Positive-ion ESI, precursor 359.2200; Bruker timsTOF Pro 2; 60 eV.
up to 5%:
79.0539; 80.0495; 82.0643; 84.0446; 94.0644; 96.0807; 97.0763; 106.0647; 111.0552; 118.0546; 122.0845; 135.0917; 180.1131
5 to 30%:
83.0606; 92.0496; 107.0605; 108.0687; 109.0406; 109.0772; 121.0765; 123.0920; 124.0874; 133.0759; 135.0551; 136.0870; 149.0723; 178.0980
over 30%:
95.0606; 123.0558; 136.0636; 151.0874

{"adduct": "[M+H]+", "neutral_mass": "358.2117", "precursor_ion": "C18H27N6O2+", "fragments": "151.0874 C8H11N2O+, 136.0870 C7H10N3+, 133.0759 C8H9N2+, 124.0874 C6H10N3+, 123.0920 C7H11N2+, 123.0558 C6H7N2O+, 95.0606 C5H7N2+, 83.0606 C4H7N2+", "formula": "C18H26N6O2", "rdbe": "9", "groups": "amide; pyrrolidine; pyrazole", "smiles": "c1(C2CN(C(=O)c3c(C)n[nH]c3C(C)C)CC2C(=O)NC)cnn(C)c1"}
